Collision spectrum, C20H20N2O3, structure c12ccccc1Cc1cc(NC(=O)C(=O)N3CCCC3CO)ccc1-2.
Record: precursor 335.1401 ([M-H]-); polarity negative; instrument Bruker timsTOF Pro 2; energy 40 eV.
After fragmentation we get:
mass: 180.0821 206.0616 98.0616 179.0751 100.0771
Int.: 100 39 6 5 3
